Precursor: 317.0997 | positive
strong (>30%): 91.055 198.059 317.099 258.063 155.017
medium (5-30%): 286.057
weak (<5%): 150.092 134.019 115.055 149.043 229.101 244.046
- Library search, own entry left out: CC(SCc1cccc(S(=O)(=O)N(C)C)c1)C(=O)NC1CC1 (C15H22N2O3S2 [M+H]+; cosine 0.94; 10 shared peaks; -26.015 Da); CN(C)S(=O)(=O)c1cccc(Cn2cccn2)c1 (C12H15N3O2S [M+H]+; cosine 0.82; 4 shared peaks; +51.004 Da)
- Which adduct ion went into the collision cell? [M+H]+
- Formula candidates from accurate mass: C10H21O9P (+0.3 ppm), C9H17FN2O9 (+1.9 ppm), C13H20N2O3S2 (+2.8 ppm), C15H19Cl2FN2 (+4.7 ppm), C13H15ClF2N4O (+6.9 ppm); 63 CHNOPSFCl formulas within 10 ppm
- Give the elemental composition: C13H20N2O3S2
- Can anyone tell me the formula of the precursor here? C13H21N2O3S2+
- Write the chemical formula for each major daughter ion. 286.057 C12H16NO3S2+, 258.063 C11H16NO2S2+, 198.059 C9H12NO2S+, 155.017 C7H7O2S+, 91.055 C7H7+
- Precursor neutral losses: CH5N (methylamine) to 286.057
- Annotated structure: CNC(=O)C(C)SCc1cccc(S(=O)(=O)N(C)C)c1
- Instrument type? Bruker timsTOF Pro 2
- CE: 20/40/60 eV combined
- Collision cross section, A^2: 162.9
